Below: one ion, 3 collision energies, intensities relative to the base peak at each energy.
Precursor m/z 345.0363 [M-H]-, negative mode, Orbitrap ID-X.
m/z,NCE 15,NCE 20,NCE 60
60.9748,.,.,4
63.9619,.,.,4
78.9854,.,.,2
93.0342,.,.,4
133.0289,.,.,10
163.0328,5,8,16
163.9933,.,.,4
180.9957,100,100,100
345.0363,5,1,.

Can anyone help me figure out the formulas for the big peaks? 180.9957 C8H5O3S-; 163.0328 C8H7N2S-. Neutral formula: C16H14N2O3S2. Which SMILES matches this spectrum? Cc1nc2cc(NC(=O)c3ccccc3S(C)(=O)=O)ccc2s1.
